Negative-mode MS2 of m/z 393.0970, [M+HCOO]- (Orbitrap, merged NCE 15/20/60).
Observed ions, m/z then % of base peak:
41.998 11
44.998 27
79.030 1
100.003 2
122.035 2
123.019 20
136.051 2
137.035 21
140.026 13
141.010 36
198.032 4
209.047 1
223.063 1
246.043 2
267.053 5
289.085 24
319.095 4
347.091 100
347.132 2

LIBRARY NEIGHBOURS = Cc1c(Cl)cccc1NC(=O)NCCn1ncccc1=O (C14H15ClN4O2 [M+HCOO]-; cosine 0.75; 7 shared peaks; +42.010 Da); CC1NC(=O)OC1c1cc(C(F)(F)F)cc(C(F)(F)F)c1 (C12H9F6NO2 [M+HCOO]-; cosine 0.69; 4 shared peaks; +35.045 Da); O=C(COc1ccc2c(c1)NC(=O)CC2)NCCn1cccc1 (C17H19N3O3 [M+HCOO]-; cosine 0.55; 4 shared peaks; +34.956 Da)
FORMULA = C16H17ClN4O3
NAME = N-(2-{[(4-chloro-3-methylphenoxy)acetyl]amino}ethyl)pyrazine-2-carboxamide
SMILES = Cc1cc(OCC(=O)NCCNC(=O)c2cnccn2)ccc1Cl
